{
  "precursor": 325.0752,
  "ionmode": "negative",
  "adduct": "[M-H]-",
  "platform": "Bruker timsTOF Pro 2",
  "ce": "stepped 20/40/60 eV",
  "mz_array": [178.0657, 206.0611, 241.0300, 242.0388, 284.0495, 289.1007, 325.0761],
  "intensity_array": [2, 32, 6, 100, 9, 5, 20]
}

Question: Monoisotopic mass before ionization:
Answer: 326.0822
Question: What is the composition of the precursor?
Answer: C18H14ClN2O2-
Question: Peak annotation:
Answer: 289.1007 C18H13N2O2-
Question: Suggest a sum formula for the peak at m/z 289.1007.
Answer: C18H13N2O2-
Question: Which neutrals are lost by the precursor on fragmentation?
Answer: ClH (hydrogen chloride) to 289.1007
Question: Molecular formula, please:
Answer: C18H15ClN2O2
Question: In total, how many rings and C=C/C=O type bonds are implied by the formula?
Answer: 12
Question: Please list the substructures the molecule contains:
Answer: amide; benzene ring; aryl chloride
Question: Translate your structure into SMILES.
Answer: Cc1noc(C)c1NC(=O)c1cc(-c2ccccc2)ccc1Cl
